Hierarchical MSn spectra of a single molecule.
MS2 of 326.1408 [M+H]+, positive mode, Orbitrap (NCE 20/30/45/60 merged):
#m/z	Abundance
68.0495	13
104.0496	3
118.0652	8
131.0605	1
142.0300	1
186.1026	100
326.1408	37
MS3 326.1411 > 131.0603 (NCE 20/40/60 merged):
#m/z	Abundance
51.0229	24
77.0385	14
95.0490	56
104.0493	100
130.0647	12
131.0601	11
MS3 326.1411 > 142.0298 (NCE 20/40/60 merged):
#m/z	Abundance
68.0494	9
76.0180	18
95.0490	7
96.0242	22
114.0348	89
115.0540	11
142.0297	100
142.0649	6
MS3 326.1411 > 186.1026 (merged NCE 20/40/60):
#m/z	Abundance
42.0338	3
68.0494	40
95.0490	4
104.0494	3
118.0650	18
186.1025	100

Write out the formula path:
C17H17FN5O+ -(C9H10FN3O)-> C8H7N2+
C17H17FN5O+ -(C6H5FN2O)-> C11H12N3+
{"formula": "C17H16FN5O", "smiles": "Cn1c(CCNC(=O)c2ccc(F)cn2)nnc1-c1ccccc1"}
